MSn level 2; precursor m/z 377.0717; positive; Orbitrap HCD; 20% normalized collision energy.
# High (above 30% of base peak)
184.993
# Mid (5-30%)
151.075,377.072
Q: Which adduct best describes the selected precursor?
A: [M+H]+
Q: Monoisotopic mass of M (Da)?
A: 376.0648
Q: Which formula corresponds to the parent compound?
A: C18H17ClN2O3S
Q: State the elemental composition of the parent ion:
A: C18H18ClN2O3S+
Q: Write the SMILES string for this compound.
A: COc1ccc(CCC(=O)Nc2nc3ccc(Cl)cc3s2)cc1OC
